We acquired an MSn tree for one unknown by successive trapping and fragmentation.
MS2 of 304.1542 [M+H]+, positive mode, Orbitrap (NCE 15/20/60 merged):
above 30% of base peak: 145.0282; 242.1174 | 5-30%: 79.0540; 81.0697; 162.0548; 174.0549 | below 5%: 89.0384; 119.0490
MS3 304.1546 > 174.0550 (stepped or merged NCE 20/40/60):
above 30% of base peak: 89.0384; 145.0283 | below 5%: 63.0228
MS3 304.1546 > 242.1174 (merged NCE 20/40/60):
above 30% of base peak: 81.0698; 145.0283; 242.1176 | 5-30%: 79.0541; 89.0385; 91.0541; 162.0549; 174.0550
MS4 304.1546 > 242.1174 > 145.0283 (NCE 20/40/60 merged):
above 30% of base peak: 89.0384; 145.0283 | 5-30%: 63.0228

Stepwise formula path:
C17H22NO4+ -(C7H14O2)-> C10H8NO2+
C17H22NO4+ -(C2H6O2)-> C15H16NO2+ -(C6H11N)-> C9H5O2+
1. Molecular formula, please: C17H21NO4
2. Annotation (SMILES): O=C(NCC1(OCCO)CCCC1)c1cc2ccccc2o1
